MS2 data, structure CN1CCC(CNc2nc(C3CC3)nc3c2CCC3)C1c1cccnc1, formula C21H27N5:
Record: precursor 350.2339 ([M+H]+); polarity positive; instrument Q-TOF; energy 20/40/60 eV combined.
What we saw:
Strong (>30%): 350.2346 [C21H28N5+] 188.1190 [C11H14N3+]
Medium (5-30%): 132.0812 [C9H10N+] 130.0657 [C9H8N+] 159.0923 [C10H11N2+] 120.0812 [C8H10N+] 121.0770 [C7H9N2+] 161.1081 [C10H13N2+] 117.0579 [C8H7N+] 173.1068 [C11H13N2+] 175.1230 [C11H15N2+] 96.0810 [C6H10N+] 163.1235 [C10H15N2+]
Weak (<5%): 176.1208 [C10H14N3+] 94.0651 [C6H8N+] 80.0496 [C5H6N+]
